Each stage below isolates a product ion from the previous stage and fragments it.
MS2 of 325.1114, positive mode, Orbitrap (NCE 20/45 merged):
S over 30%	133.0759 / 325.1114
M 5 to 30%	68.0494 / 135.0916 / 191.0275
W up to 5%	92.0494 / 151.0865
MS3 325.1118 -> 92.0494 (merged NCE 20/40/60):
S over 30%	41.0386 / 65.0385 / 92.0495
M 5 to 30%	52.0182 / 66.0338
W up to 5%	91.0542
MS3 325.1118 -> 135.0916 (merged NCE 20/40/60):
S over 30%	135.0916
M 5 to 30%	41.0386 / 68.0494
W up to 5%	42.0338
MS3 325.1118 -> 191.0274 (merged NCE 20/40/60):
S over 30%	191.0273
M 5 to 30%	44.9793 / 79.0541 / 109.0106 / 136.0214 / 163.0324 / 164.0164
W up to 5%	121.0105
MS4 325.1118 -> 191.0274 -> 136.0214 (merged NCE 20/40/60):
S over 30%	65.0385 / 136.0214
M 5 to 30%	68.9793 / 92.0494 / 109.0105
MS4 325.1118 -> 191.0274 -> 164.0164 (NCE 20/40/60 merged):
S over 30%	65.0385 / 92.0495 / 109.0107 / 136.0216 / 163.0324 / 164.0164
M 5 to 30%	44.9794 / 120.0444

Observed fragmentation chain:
C17H17N4OS+ -(C9H6N2OS)-> C8H11N2+
C17H17N4OS+ -(C8H10N2)-> C9H7N2OS+ -(C2HNO)-> C7H6NS+
C17H17N4OS+ -(C8H10N2)-> C9H7N2OS+ -(CHN)-> C8H6NOS+
{"adduct": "[M+H]+", "formula": "C17H16N4OS", "smiles": "Cc1cc(C(=O)Nc2nc3c(C)cccc3s2)nc(C2CC2)n1"}
